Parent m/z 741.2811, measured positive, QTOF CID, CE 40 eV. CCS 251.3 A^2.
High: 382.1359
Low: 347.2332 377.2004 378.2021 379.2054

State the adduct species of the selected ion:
[2M+Na]+
What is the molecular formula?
C16H20F3N3O3
